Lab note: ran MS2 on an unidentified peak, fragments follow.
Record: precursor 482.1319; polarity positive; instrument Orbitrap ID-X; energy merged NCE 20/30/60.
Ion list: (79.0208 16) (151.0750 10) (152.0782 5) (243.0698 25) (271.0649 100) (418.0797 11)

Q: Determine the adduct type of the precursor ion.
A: [M+H]+
Q: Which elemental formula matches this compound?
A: C23H23N5O3S2
Q: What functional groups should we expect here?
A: ester; amide; thioether; benzene ring; indole; thiophene
Q: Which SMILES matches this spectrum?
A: c1(C(=O)OCC)c(NC(=O)CSc2nnc3c4ccccc4n(CC)c3n2)sc2c1CCC2
